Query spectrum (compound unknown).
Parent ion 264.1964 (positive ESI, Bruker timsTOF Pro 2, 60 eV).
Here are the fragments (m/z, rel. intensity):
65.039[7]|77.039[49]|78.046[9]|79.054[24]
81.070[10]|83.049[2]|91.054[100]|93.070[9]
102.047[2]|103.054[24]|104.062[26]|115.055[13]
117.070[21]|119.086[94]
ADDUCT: [M+H]+
FORMULA: C16H25NO2
NAME: 2-(4-{[(2,3-dimethylphenyl)methyl]amino}oxan-4-yl)ethan-1-ol
SMILES: N(Cc1cccc(C)c1C)C1(CCO)CCOCC1
